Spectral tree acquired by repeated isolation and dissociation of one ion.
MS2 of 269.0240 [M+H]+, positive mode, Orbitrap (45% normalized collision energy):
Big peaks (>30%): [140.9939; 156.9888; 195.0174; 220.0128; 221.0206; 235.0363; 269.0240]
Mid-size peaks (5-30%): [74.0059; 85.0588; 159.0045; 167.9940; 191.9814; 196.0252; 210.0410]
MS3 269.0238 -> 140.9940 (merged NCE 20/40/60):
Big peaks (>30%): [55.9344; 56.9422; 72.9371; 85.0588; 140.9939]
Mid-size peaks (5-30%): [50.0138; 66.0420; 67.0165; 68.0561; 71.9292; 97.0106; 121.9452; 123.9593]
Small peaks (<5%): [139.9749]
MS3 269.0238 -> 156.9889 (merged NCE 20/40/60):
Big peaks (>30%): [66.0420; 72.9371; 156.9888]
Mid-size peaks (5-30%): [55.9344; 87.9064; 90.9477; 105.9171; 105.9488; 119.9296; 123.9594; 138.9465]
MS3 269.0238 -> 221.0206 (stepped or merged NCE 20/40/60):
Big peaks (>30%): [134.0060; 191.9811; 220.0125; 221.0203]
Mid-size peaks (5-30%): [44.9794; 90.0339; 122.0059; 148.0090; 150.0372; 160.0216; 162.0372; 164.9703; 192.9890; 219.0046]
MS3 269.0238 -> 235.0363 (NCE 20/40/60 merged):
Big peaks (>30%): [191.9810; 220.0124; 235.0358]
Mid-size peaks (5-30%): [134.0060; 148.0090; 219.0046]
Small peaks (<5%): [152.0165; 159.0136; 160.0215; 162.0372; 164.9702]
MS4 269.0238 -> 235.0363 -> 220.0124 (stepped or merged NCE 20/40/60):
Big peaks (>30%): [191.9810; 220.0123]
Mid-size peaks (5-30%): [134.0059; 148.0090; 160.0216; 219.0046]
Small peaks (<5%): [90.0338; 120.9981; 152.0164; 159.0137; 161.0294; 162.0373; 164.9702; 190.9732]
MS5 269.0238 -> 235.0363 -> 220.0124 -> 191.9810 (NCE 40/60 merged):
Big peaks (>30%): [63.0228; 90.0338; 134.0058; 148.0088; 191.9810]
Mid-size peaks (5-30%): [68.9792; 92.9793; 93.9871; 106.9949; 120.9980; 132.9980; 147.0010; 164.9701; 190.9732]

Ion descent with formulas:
C11H13N2S3+ -(CH4S)-> C10H9N2S2+
C11H13N2S3+ -(H2S)-> C11H11N2S2+ -(CH3)-> C10H8N2S2+ -(C2H4)-> C8H4N2S2+
{"formula": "C11H12N2S3", "smiles": "CSc1nc2sc3c(c2c(=S)[nH]1)CCCC3"}
